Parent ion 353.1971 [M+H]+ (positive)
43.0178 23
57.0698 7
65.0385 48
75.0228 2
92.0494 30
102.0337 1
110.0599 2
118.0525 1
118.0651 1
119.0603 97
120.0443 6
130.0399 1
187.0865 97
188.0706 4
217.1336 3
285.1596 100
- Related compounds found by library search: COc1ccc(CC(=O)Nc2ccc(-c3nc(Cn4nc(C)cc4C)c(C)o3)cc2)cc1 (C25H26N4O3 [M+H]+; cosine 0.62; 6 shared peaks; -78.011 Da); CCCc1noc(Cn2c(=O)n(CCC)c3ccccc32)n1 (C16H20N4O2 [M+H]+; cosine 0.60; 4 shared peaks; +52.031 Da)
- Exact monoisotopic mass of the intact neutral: 352.1899
- Formula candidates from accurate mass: C12H25F5N4O2 (+0.2 ppm), C16H29FO7 (+0.3 ppm), C20H24N4O2 (-0.3 ppm), C15H25ClN8 (+2.1 ppm), C13H21FN10O (+4.1 ppm); 20 CHNOPSFCl formulas within 5 ppm
- Formula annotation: C20H24N4O2
- Can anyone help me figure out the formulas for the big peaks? 285.1596 C17H21N2O2+; 187.0865 C11H11N2O+; 120.0443 C7H6NO+; 92.0494 C6H6N+; 65.0385 C5H5+; 57.0698 C4H9+; 43.0178 C2H3O+
- Output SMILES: Cc1oc(-c2ccc(NC(=O)CC(C)(C)C)cc2)nc1Cn1cccn1
- Compound: 3,3-DIMETHYL-N-(4-{5-METHYL-4-[(1H-PYRAZOL-1-YL)METHYL]-1,3-OXAZOL-2-YL}PHENYL)BUTANAMIDE
- MS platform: Orbitrap ID-X, MSn scans merged into one pseudo-MS2
- Energy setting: stepped or merged NCE 20/30/40/60
